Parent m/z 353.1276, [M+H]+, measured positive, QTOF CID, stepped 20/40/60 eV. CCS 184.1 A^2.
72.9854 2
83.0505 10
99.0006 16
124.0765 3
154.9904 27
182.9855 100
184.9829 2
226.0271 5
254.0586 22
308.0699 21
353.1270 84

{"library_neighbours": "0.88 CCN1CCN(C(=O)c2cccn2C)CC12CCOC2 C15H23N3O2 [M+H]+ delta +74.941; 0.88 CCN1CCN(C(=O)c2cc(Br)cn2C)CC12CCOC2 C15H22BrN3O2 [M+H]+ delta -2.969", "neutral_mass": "352.1190", "candidate_formulas": "C15H18ClFN6O (-3.2 ppm), C16H21F4O2P (-3.4 ppm), C17H21ClN2O4 (+3.8 ppm), C10H15F3N8O3 (-4.5 ppm); 87 CHNOPSFCl formulas within 10 ppm", "formula": "C17H21ClN2O4", "neutral_losses": "C2H7N (dimethylamine or ethylamine) to 308.0699", "groups": "amide, tertiary amine, benzene ring, piperazine, aryl chloride", "smiles": "CCN1CCN(C(=O)c2cc(Cl)c3c(c2)OCO3)CC12CCOC2"}
